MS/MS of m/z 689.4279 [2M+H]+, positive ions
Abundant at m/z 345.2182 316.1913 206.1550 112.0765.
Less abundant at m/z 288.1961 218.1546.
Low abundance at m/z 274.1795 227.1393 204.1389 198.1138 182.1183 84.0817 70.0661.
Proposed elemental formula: C20H28N2O3. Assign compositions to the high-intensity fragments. 345.2182 C20H29N2O3+; 316.1913 C19H26NO3+; 218.1546 C14H20NO+; 206.1550 C13H20NO+; 112.0765 C6H10NO+. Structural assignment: CC1(C(=O)N2CCC(OCCCc3ccccc3)C2)CCC(=O)NC1. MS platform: Bruker timsTOF Pro 2. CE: 60 eV. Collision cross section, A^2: 258.9.
